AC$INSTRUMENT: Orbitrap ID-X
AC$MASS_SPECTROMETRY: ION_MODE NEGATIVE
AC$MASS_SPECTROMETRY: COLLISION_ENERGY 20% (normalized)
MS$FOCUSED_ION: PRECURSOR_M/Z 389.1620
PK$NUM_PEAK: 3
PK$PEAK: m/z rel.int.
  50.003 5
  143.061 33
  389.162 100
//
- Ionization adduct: [M-H]-
- Monoisotopic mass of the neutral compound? 390.1692
- Give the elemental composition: C22H22N4O3
- m/z 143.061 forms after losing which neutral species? C13H14N2O3
- What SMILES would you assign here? Cc1c(NC(=O)c2cnn(-c3ccccc3)c2)cccc1C(=O)N1CCOCC1
